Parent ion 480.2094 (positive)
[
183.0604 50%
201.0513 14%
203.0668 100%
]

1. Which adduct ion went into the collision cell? [M+H]+
2. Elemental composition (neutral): C27H27F2N3O3
3. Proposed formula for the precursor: C27H28F2N3O3+
4. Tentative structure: Fc1ccc(C(c2ccc(F)cc2)N2CCN(CC(=O)Nc3ccccc3C(=O)OC)CC2)cc1
5. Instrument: Orbitrap ID-X
6. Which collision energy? NCE 60%
